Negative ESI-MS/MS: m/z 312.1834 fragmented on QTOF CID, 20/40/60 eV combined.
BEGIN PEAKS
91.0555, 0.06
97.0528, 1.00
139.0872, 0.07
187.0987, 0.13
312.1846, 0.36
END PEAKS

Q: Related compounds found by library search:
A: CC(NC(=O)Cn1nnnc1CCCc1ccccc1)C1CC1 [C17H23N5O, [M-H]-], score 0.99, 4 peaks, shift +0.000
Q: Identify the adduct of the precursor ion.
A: [M-H]-
Q: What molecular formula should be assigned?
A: C17H23N5O
Q: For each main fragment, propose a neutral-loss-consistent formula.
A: 187.0987 C10H11N4-; 97.0528 C3H5N4-; 91.0555 C7H7-
Q: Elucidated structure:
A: C(Cc1ccccc1)Cc1nnnn1CC(=O)NCC1CCC1
